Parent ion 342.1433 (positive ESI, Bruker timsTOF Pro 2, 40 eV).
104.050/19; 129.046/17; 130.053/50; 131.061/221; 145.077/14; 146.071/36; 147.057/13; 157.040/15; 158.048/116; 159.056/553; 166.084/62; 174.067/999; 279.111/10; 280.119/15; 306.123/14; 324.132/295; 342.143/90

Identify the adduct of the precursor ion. [M+H]+
What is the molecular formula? C16H18F3N3O2
double_bond_equivalents: 8
Substructures: amide, alcohol, benzene ring, imidazole, trifluoromethyl
Which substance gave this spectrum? 2-(hydroxymethyl)-N-[4-(trifluoromethyl)cyclohexyl]-1H-1,3-benzodiazole-5-carboxamide
Structure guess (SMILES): O=C(NC1CCC(C(F)(F)F)CC1)c1ccc2[nH]c(CO)nc2c1
